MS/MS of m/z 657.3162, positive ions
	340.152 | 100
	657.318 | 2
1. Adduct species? [2M+Na]+
2. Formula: C18H23NO4
3. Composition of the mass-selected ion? C36H46N2NaO8+
4. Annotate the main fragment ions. 340.152 C18H23NNaO4+
5. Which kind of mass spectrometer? Bruker timsTOF Pro 2
6. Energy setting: 20 eV
7. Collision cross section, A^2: 261.2
